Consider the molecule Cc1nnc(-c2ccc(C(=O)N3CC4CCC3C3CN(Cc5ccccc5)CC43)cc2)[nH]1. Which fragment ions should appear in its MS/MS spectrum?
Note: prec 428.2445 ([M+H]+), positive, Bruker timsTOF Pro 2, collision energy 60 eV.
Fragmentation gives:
small (up to 5%): 65.038
medium (5 to 30%): 158.072, 186.066
large (over 30%): 91.054
CCS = 221.6
